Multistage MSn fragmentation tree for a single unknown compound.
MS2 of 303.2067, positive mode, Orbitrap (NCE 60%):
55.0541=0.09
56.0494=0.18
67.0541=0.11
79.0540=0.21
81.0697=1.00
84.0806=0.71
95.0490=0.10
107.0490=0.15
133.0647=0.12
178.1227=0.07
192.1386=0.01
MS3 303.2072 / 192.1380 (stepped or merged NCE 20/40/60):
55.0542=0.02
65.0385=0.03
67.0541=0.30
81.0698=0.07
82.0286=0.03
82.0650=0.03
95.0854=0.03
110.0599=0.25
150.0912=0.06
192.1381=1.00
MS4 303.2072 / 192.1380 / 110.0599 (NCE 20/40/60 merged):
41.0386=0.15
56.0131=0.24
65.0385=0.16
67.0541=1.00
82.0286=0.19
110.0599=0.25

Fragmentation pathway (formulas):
C18H27N2O2+, minus C6H9NO gives C12H18NO+, minus C6H10 gives C6H8NO+
1. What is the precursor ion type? [M+H]+
2. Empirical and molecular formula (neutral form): C18H26N2O2
3. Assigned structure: NC1CCC(C(=O)N2CCC(Oc3ccccc3)CC2)CC1
